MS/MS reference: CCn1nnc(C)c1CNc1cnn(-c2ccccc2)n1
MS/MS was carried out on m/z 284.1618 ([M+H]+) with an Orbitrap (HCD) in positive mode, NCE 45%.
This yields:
peaks <- data.frame(mz_values = c(84.0553, 125.0946, 112.0867, 124.0868, 96.0554, 173.0823, 68.0492, 54.0336, 69.0570, 110.0711, 41.0384, 161.0822),
  intensity_values = c(100, 100, 70, 67, 51, 33, 30, 28, 27, 16, 16, 16),
  label = c("C3H6N3+", "C6H11N3+", "C5H10N3+", "C6H10N3+", "C4H6N3+", "C9H9N4+", NA, NA, NA, "C5H8N3+", NA, "C8H9N4+"))
